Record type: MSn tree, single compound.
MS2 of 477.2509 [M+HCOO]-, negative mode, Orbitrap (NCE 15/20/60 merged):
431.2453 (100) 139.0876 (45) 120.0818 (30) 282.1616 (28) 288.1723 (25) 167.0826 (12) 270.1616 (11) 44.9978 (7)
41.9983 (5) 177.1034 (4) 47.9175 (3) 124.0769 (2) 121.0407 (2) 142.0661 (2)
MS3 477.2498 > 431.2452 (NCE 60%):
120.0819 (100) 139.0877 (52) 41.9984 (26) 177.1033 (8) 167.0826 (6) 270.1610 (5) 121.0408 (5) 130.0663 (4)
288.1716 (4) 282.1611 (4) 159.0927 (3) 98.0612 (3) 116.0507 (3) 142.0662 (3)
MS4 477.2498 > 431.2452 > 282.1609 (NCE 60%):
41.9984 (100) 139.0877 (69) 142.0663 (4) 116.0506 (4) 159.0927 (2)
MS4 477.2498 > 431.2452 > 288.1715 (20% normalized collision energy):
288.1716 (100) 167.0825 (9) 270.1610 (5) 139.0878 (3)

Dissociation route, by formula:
C27H33N4O4- -(CH2O2)-> C26H31N4O2- -(C9H11NO)-> C17H20N3O-
C27H33N4O4- -(CH2O2)-> C26H31N4O2- -(C10H9N)-> C16H22N3O2-
FORMULA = C26H32N4O2
SMILES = Cc1cc(C)cc(NC(=O)CN2CCC(C(=O)NCCc3c[nH]c4ccccc34)CC2)c1
